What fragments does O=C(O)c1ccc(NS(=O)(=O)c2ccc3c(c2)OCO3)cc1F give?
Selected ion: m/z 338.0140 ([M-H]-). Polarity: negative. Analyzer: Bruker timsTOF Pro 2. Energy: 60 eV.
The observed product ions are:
<mz_array>266.0299 202.0667 201.0594 200.0511 199.0443 184.9904 181.0534 156.9960 153.0226 134.0402 121.0288 110.0415 109.0339 108.0229 93.0350 92.0266 91.0183 90.0350 89.0272 88.0198</mz_array>
<intensity_array>0.05 0.04 0.07 0.05 0.05 0.04 0.07 0.05 0.04 0.06 0.11 1.00 0.36 0.11 0.13 0.12 0.06 0.13 0.57 0.29</intensity_array>
<assignment>"C12H9FNO3S-" "" "" "" "" "C7H5O4S-" "" "C6H5O3S-" "" "" "C7H5O2-" "C6H5FN-" "" "" "C6H5O-" "C6H4O-" "C6H3O-" "C6H4N-" "C6H3N-" "C6H2N-"</assignment>
Ion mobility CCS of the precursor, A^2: 171.0
